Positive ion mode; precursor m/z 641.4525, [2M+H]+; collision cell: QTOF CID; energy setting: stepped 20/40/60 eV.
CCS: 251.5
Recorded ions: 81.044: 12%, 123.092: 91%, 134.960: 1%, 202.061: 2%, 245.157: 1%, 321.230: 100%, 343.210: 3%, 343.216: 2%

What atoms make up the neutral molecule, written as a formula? C17H28N4O2
Structure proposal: CC(C)n1cc(CN2CCCN(C(=O)C3CCOC3)CC2)cn1
